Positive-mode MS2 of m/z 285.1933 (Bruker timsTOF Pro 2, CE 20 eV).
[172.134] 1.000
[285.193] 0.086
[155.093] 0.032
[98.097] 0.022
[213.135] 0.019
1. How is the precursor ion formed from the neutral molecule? [M+H]+
2. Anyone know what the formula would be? C13H24N4O3
3. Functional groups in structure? methoxy; tertiary amine; morpholine
4. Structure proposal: COCC1CN(Cc2nc(N(C)C)no2)CC(C)(C)O1
5. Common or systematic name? 5-{[6-(methoxymethyl)-2,2-dimethylmorpholin-4-yl]methyl}-N,N-dimethyl-1,2,4-oxadiazol-3-amine
